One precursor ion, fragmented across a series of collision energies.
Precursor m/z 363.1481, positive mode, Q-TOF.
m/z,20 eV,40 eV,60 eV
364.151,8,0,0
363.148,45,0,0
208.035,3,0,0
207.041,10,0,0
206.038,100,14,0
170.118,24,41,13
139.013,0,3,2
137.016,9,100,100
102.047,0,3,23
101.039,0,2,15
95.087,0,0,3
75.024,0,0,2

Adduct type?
[M+H]+
Which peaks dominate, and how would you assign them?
206.038 C11H9ClNO+, 170.118 C9H16NO2+
Predicted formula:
C19H23ClN2O3
Assigned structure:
Cc1nc(CN2C(C)CCC(C(=O)O)C2C)oc1-c1ccc(Cl)cc1
